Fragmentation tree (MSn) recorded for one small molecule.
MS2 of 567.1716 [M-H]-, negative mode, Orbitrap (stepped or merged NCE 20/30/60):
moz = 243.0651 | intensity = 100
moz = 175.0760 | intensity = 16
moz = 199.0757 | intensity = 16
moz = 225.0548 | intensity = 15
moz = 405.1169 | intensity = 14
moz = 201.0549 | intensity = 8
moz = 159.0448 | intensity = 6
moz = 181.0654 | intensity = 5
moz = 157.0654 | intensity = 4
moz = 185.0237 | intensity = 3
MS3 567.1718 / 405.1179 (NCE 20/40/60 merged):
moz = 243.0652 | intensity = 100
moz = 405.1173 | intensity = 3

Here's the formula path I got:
C26H31O14-, minus C6H10O5 gives C20H21O9-
- Molecular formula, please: C26H32O14
- Output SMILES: OCC1OC(Oc2cc(O)cc(C=Cc3ccc(OC4OC(CO)C(O)C(O)C4O)cc3O)c2)C(O)C(O)C1O
- Proposed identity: Mulberroside A
